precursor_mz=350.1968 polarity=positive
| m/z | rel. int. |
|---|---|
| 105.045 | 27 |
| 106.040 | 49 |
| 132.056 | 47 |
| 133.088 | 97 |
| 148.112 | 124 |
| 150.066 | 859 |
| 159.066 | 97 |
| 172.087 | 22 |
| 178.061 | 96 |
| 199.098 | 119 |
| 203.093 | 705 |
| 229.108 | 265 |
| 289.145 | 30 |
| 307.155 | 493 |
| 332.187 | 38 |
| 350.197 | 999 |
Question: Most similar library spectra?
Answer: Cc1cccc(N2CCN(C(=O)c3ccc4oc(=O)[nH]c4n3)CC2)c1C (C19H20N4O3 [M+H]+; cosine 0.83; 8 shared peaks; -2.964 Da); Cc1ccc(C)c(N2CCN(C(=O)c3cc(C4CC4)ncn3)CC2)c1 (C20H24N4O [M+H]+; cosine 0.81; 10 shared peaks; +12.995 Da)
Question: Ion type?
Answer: [M+H]+
Question: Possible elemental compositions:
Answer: C20H23N5O (-2.1 ppm), C17H29F2NO2S (+2.3 ppm), C12H25ClFN9 (-2.9 ppm), C14H28ClF4N3 (-3.6 ppm); 14 CHNOPSFCl formulas within 5 ppm
Question: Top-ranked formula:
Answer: C20H23N5O
Question: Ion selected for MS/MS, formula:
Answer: C20H24N5O+
Question: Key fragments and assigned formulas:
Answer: 307.155 C18H19N4O+; 229.108 C12H13N4O+; 203.093 C10H11N4O+; 199.098 C11H11N4+; 159.066 C8H7N4+; 148.112 C10H14N+; 133.088 C9H11N+; 132.056 C7H6N3+
Question: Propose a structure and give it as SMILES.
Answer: Cc1ccc(C)c(N2CCN(C(=O)c3cc(C)n4nccc4n3)CC2)c1
Question: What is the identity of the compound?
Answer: 1-(2,5-DIMETHYLPHENYL)-4-{7-METHYLPYRAZOLO[1,5-A]PYRIMIDINE-5-CARBONYL}PIPERAZINE
Question: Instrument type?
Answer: Orbitrap ID-X
Question: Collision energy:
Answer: merged NCE 20/30/60
